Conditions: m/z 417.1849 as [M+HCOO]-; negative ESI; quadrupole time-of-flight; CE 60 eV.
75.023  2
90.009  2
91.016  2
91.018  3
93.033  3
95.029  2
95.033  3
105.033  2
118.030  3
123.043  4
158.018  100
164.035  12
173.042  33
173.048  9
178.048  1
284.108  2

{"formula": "C18H26F2N2O4", "groups": "amide; methoxy; tertiary amine; benzene ring; morpholine", "smiles": "COc1cc(C(=O)NCC(C(C)C)N2CCOCC2)ccc1OC(F)F", "name": "4-(difluoromethoxy)-3-methoxy-N-[3-methyl-2-(morpholin-4-yl)butyl]benzamide"}
